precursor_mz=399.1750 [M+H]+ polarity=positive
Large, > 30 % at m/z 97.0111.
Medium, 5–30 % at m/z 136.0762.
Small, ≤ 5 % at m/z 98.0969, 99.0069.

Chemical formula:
C22H26N2O3S
Q: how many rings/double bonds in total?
11
Proposed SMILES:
COc1ccc(N(Cc2cccs2)C(=O)C2CC(=O)N(C3CCCC3)C2)cc1
Which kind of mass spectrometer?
Bruker timsTOF Pro 2
Collision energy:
60 eV
CCS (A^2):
198.6
